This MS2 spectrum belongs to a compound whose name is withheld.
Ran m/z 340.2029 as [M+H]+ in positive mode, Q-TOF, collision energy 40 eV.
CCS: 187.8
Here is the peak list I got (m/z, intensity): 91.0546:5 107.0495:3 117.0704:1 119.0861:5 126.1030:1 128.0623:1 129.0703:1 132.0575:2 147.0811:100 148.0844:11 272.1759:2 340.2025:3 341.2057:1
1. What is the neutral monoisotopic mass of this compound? 339.1947
2. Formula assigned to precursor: C20H26N3O2+
3. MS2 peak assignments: 147.0811 C10H11O+, 119.0861 C9H11+, 91.0546 C7H7+
4. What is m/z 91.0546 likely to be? C7H7+
5. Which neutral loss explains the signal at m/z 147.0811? C10H15N3O
6. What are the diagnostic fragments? 107.0495 = hydroxybenzyl; 91.0546 = benzyl/tropylium
7. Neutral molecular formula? C20H25N3O2
8. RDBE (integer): 10
9. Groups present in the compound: tertiary amine; benzene ring; piperidine
10. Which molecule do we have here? 3-(5-cyclopropyl-1,2,4-oxadiazol-3-yl)-1-[2-(2,3-dihydro-1-benzofuran-5-yl)ethyl]piperidine
11. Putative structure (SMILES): C(Cc1ccc2c(c1)CCO2)N1CCCC(c2noc(C3CC3)n2)C1
